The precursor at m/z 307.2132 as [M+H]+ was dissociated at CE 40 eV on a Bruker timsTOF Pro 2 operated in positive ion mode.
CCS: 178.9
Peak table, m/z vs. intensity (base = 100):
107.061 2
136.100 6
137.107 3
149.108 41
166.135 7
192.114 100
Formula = C16H26N4O2
Smiles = C1CCC1(CNC(=O)NCCc1cn2c(n1)CCCC2)OC
